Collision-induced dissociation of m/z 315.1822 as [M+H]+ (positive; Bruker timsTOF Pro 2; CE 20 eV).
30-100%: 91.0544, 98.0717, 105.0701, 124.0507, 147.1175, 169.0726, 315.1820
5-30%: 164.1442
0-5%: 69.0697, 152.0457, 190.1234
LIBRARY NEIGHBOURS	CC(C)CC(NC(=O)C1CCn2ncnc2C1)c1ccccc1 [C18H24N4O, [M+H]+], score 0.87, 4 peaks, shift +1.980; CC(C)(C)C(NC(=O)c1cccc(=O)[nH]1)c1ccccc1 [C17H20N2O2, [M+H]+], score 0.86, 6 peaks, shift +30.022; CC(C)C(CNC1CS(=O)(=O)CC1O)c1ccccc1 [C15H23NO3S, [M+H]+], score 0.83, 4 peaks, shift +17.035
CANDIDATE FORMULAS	C14H23FN4O3 (-1.6 ppm), C17H22N4O2 (+2.1 ppm), C12H22F4N4O (+6.2 ppm), C14H28F2O3S (+7.0 ppm), C10H27N4O5P (+9.6 ppm); 28 CHNOPSFCl formulas within 10 ppm
FORMULA	C17H22N4O2
SMILES	CC(NC(=O)C(=O)Nc1ccn(C)n1)C(C)(C)c1ccccc1
